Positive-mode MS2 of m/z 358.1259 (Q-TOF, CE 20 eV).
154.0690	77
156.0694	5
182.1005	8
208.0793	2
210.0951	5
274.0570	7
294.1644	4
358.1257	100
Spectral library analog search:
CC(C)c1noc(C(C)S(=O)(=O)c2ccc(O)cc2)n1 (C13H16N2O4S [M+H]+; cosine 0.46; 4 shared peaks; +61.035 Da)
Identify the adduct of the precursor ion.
[M+H]+
What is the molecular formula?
C15H23N3O3S2
Major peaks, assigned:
154.0690 C8H12NS+
Can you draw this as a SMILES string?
C(C)(C)c1noc(C(C)S(=O)(=O)Cc2csc(C(C)(C)C)n2)n1
